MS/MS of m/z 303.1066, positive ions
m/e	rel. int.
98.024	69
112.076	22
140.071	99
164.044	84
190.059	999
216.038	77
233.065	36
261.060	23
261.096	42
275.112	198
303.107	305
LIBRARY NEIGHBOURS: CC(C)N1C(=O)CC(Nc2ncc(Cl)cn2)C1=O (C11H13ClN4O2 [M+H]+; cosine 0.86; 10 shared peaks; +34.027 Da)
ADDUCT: [M+H]+
NEUTRAL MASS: 302.0991
FORMULA: C12H13F3N4O2
FRAGMENTS: 275.112 C11H14F3N4O+, 190.059 C7H7F3N3+, 140.071 C7H10NO2+
GROUPS: imide, pyrimidine, trifluoromethyl
SMILES: CC(C)N1C(=O)CC(Nc2nccc(C(F)(F)F)n2)C1=O
INSTRUMENT: Bruker timsTOF Pro 2
COLLISION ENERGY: 20 eV
CCS: 166.1
